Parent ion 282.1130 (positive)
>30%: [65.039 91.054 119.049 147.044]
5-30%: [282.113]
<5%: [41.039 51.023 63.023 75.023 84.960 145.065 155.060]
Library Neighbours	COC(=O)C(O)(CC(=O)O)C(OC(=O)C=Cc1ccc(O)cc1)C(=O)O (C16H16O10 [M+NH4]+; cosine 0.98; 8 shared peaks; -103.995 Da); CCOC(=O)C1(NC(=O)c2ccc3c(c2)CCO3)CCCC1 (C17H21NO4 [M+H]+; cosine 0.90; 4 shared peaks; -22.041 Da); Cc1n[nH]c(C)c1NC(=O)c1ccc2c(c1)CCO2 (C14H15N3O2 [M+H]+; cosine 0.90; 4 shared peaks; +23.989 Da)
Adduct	[M+H-H2O]+
Formula	C17H17NO4
Class	Hydroxycinnamic acids and derivatives
Smiles	c1(C=CC(=O)NCC(O)c2ccc(O)cc2)ccc(O)cc1
Name	N-trans-p-Coumaroyloctopamine
Main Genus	Solanum
Instrument	Orbitrap ID-X, MSn scans merged into one pseudo-MS2
Collision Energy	stepped or merged NCE 15/20/40/60
